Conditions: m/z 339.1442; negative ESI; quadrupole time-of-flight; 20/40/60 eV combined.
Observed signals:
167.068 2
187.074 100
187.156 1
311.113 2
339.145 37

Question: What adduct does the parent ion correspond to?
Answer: [M-H]-
Question: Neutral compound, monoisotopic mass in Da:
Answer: 340.1511
Question: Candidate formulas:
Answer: C12H25ClN4O5 (+0.4 ppm), C16H19F3N4O (+1.1 ppm), C13H21ClN8O (-3.6 ppm); 53 CHNOPSFCl formulas within 10 ppm
Question: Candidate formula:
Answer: C16H19F3N4O
Question: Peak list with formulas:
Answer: 187.074 C10H10F3-
Question: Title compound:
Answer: N-[(4-ethyl-4H-1,2,4-triazol-3-yl)methyl]-2-methyl-2-[3-(trifluoromethyl)phenyl]propanamide
Question: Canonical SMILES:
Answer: n1ncn(CC)c1CNC(=O)C(C)(C)c1cccc(C(F)(F)F)c1
